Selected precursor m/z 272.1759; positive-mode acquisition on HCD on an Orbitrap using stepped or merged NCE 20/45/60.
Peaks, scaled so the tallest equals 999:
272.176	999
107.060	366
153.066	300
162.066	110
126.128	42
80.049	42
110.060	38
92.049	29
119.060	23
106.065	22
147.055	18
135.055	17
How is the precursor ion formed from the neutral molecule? [M+H]+. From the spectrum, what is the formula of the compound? C16H21N3O. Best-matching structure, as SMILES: CC1(C)CCC(NC(=O)c2ccc3cncn3c2)CC1.
